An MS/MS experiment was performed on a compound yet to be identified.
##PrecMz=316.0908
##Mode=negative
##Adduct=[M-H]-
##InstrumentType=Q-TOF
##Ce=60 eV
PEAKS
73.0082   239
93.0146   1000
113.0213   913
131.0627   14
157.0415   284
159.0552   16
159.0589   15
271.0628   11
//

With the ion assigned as [M-H]-, the free molecule has mass 316.0908 + 1.0073 = 317.0981.
For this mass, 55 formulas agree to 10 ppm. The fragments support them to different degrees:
C9H13F2N9S -0.6 ppm, 100%
C16H13F2N3O2 +1.6 ppm, 100%
C13H14F3N3O3 -2.0 ppm, 100%
Tie-break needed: C16H13F2N3O2 = C9H13F2N9S on fragment coverage. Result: C16H13F2N3O2 (+1.6 ppm, RDBE 11).
The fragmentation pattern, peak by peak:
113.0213 C6H3F2-, loss of C10H9N3O2
93.0146 C6H2F-, loss of C10H10FN3O2
73.0082 C6H-, loss of C10H11F2N3O2
Our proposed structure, NC(=O)N1CCc2cc(NC(=O)c3ccc(F)c(F)c3)ccc21, matches the formula C16H13F2N3O2.
